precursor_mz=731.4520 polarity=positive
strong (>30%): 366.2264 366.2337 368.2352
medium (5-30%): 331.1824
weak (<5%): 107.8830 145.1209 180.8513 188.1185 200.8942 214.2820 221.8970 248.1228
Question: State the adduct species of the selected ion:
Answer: [2M+H]+
Question: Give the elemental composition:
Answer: C21H27N5O
Question: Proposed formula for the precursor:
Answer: C42H55N10O2+
Question: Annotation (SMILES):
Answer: c12ccccc1C(NC(=O)NC1CCN(c3cccnn3)CC1)CCC2C
Question: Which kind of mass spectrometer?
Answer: Bruker timsTOF Pro 2
Question: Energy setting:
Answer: 20 eV
Question: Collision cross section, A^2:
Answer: 260.0
